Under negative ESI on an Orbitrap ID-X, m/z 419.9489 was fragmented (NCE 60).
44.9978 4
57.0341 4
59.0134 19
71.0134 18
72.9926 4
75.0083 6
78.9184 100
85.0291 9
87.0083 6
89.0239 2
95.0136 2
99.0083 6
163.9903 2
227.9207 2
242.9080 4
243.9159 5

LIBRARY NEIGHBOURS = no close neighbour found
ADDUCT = [M-H]-
FORMULA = C14H13BrClNO7
NEUTRAL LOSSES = C6H8O6 (an anhydro-hexuronic acid) to 243.9159
CLASS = Carbohydrates and carbohydrate conjugates
SMILES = O=C(O)C1OC(Oc2c[nH]c3ccc(Br)c(Cl)c23)C(O)C(O)C1O
